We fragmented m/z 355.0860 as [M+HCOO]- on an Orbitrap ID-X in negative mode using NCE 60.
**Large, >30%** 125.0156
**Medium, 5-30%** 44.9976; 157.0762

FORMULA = C18H15ClN2O
RDBE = 12
SMILES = Cc1ccc2c(NC(=O)Cc3ccc(Cl)cc3)cccc2n1
